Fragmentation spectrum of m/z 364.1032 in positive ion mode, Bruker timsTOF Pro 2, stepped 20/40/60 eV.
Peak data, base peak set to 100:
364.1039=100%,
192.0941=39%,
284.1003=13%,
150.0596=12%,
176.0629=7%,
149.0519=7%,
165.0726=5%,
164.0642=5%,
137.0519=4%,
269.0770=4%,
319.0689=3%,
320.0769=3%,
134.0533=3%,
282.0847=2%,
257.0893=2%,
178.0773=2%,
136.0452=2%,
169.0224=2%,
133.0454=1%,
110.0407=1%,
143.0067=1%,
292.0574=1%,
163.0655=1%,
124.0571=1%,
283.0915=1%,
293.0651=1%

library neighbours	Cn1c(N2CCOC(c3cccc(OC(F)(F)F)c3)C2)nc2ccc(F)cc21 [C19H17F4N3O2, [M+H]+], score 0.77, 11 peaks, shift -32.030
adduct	[M+H]+
neutral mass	363.0950
formula	C18H16ClF2N3O
fragments	284.1003 C16H12F2N3+; 165.0726 C10H10FO+
groups	benzene ring; morpholine; imidazole; aryl fluoride; aryl chloride
smiles	Cn1c(N2CCOC(c3ccc(F)cc3Cl)C2)nc2ccc(F)cc21
